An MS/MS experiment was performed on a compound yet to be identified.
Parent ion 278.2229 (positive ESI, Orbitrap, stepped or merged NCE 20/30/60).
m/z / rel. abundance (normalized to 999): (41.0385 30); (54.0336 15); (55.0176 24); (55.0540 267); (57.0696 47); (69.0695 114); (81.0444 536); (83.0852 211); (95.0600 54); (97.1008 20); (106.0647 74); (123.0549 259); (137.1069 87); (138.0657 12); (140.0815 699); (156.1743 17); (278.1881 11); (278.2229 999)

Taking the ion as [M+H]+, the neutral mass is 278.2229 - 1.0073 = 277.2156 Da.
Within 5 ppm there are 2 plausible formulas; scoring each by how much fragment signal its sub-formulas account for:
C16H27N3O +0.8 ppm, 100%
C13H28FN3O2 -3.4 ppm, 29%
Scoring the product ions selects C16H27N3O (mass error +0.8 ppm, RDBE 5).
What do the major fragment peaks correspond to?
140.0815 C6H10N3O+, loss of C10H18
123.0549 C6H7N2O+, loss of C10H21N
106.0647 C7H8N+, loss of C9H20N2O
83.0852 C6H11+, loss of C10H17N3O
81.0444 C4H5N2+, loss of C12H23NO
69.0695 C5H9+, loss of C11H19N3O
55.0540 C4H7+, loss of C12H21N3O
Output: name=3-(1H-PYRAZOL-4-YL)-N-(3,3,5,5-TETRAMETHYLCYCLOHEXYL)PROPANAMIDE; formula=C16H27N3O; smiles=C1C(C)(C)CC(NC(=O)CCc2cn[nH]c2)CC1(C)C
